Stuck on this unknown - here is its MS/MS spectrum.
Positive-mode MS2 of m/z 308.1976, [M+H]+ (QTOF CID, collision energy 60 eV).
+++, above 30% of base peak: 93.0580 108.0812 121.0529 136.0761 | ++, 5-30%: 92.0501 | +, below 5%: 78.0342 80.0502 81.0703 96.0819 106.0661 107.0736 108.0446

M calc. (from [M+H]+): 308.1976 - 1.0073 = 307.1903 Da
14 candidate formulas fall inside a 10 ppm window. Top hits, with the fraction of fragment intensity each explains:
C16H25N3O3 +2.4 ppm, 100%
C14H22FN7 -5.7 ppm, 84%
C10H26N7O2P +5.7 ppm, 58%
best_formula=C16H25N3O3 ppm_error=+2.4 rdbe=6
Key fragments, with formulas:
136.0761 C8H10NO+, loss of C8H16N2O2
121.0529 C7H7NO+, loss of C9H19N2O2
108.0812 C7H10N+, loss of C9H16N2O3
93.0580 C6H7N+, loss of C10H19N2O3
92.0501 C6H6N+, loss of C10H20N2O3
Q: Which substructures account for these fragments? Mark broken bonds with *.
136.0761 *C(=O)c1ccn(C)c1CC
108.0812 *c1ccn(C)c1CC
Hence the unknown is CCc1c(C(=O)N2CCCC(O)(CC(=O)NC)C2)ccn1C, corresponding to C16H25N3O3.
